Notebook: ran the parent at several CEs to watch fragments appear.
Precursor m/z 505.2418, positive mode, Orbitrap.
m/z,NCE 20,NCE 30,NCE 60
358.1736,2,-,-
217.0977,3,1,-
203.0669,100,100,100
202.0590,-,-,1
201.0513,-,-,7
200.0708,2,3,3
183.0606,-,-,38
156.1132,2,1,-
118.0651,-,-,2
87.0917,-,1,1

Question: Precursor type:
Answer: [M+H]+
Question: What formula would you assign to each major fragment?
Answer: 203.0669 C13H9F2+, 183.0606 C13H8F+
Question: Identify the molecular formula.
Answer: C29H30F2N4O2
Question: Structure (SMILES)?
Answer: NC(CC(=O)N1CCN(C(c2ccc(F)cc2)c2ccc(F)cc2)CC1)C(=O)N1Cc2ccccc2C1
Question: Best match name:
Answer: 1G244
